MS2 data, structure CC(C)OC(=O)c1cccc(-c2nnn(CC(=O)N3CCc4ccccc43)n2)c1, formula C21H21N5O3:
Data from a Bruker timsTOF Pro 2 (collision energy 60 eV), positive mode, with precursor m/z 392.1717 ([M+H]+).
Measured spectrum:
**large (> 30 %)** 89.0394 [C7H5+]
**medium (5–30 %)** 117.0353 [C8H5O+],145.0405
**small (≤ 5 %)** 144.0690
